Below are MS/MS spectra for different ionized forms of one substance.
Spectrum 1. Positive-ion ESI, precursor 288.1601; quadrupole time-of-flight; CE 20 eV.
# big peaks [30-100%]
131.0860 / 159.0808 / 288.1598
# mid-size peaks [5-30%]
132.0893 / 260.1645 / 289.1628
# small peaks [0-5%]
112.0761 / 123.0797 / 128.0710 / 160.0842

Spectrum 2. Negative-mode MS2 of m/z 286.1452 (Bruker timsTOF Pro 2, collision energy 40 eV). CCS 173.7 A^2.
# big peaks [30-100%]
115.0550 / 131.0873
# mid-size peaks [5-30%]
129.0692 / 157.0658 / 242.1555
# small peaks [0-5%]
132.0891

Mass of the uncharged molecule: 287.1528 from 288.1601 as [M+H]+, 287.1525 from 286.1452 as [M-H]-.
FORMULA: C17H21NO3
FRAGMENTS: from the [M+H]+ precursor, 260.1645 C16H22NO2+, 159.0808 C11H11O+, 131.0860 C10H11+, 128.0710 C6H10NO2+, 112.0761 C6H10NO+
SMILES: Cc1ccccc1C1(C(=O)N2CCC(C)(C(=O)O)C2)CC1
